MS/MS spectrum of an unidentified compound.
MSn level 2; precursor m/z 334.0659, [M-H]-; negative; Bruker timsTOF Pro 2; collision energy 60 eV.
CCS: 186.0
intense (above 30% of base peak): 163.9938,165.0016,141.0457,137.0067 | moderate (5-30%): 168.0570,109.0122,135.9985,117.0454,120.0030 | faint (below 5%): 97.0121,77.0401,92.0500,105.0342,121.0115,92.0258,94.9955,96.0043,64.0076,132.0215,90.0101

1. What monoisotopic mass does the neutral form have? 335.0728
2. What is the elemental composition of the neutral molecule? C18H13N3O2S
3. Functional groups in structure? phenol, benzene ring, pyrazole, thiazole
4. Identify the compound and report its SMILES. Oc1ccc(-c2csc(-c3cnn(-c4ccccc4)c3)n2)c(O)c1
